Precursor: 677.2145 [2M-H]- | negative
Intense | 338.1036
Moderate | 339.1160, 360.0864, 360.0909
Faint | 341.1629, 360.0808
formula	C19H17NO5
fragments	338.1036 C19H16NO5-
rdbe	12
instrument	Bruker timsTOF Pro 2
collision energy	20 eV
ccs	246.4
